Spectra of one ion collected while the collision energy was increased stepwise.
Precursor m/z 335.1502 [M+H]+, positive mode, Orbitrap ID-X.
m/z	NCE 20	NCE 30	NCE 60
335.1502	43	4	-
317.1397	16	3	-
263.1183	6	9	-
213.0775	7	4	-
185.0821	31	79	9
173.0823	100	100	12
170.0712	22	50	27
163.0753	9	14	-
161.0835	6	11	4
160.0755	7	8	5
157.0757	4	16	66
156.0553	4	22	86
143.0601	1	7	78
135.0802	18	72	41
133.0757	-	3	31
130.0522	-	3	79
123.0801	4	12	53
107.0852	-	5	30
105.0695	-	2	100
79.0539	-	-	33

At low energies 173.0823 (C9H9N4+) dominates the spectrum; 105.0695 (C8H9+) does so at high energies.
- Assigned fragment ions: 317.1397 C19H17N4O+; 185.0821 C10H9N4+; 173.0823 C9H9N4+; 163.0753 C10H11O2+; 161.0835 C10H11NO+; 157.0757 C10H9N2+; 156.0553 C9H6N3+; 143.0601 C9H7N2+
- What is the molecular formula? C19H18N4O2
- What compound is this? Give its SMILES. Cc1cc(C)cc(OCC(=O)NN=Cc2cnc3ccccc3n2)c1
